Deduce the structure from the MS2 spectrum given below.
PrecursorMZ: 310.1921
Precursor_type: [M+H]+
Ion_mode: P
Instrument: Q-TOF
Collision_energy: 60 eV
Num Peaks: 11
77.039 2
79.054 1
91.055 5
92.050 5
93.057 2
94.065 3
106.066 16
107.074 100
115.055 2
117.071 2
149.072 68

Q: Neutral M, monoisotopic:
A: 309.1841
Q: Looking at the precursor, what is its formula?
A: C19H24N3O+
Q: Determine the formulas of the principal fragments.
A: 149.072 C8H9N2O+, 107.074 C7H9N+, 106.066 C7H8N+, 92.050 C6H6N+, 91.055 C7H7+
Q: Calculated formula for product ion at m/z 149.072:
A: C8H9N2O+
Q: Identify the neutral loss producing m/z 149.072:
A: C11H15N
Q: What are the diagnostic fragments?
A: 91.055 = benzyl/tropylium; 77.039 = phenyl
Q: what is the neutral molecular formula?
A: C19H23N3O
Q: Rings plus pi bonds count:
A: 10
Q: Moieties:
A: urea; benzene ring; pyridine; pyrrolidine
Q: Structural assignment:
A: Cc1ccc(CNC(=O)N2CCC(Cc3ccccc3)C2)cn1
